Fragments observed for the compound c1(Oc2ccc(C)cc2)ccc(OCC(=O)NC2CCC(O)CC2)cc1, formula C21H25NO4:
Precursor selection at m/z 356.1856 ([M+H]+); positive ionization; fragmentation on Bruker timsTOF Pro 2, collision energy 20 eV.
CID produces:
<pre>
* picco 81.070: 10
* picco 98.096: 3
* picco 107.049: 10
* picco 116.107: 2
* picco 152.071: 3
* picco 156.102: 3
* picco 199.075: 3
* picco 200.084: 17
* picco 213.092: 100
* picco 241.086: 13
* picco 250.144: 2
* picco 258.113: 82
* picco 338.176: 13
* picco 356.186: 100
</pre>
Collision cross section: 203.2
